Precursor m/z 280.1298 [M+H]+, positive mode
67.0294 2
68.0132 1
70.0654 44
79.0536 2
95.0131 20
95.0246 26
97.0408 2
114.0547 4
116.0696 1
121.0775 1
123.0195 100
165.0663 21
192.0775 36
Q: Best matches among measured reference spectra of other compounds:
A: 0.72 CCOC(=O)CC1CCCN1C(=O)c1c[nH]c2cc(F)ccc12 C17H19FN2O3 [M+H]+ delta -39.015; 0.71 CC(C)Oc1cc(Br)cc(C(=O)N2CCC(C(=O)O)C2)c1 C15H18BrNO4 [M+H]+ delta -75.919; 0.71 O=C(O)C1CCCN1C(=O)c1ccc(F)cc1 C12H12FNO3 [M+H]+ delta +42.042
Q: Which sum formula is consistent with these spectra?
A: C13H17N3O4
Q: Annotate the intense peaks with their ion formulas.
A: 192.0775 C9H10N3O2+, 123.0195 C5H3N2O2+, 70.0654 C4H8N+
Q: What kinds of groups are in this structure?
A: carboxylic acid, amide, pyrrolidine
Q: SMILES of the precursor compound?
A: OC(=O)C1CCCN1C(=O)c1ccc(=O)n(CCC)n1
Q: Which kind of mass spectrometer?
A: Bruker timsTOF Pro 2
Q: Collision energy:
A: 40 eV
Q: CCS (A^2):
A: 164.0
